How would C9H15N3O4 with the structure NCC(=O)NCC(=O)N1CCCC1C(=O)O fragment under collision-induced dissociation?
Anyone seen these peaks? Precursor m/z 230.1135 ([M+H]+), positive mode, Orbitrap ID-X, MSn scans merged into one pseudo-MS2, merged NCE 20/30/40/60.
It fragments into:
|mz|Height|
|:-:|:-:|
|70.0650|1.00|
|87.0550|0.12|
|115.0500|0.07|
|116.0705|0.72|
|173.0922|0.14|
